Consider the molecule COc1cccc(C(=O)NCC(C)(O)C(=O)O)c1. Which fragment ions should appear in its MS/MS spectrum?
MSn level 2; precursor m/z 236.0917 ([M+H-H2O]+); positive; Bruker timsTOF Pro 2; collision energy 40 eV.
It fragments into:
77.0394 79 C6H5+
79.0538 11 C6H7+
91.0421 11 C6H5N+
92.0265 20 C6H4O+
107.0492 64 C7H7O+
115.0550 7
135.0455 100 C8H7O2+
144.0590 6
Ion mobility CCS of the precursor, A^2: 152.5
